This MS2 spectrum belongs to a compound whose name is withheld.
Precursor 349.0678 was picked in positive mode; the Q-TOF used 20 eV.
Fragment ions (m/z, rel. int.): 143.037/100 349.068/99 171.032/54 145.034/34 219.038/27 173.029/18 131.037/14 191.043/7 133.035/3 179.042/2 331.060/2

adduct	[M+H]+
neutral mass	348.0601
precursor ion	C13H13ClF3N4O2+
formula	C13H12ClF3N4O2
smiles	Clc1c(C)nn(CC(=O)Nc2cc(C(F)(F)F)c[nH]c2=O)c1C
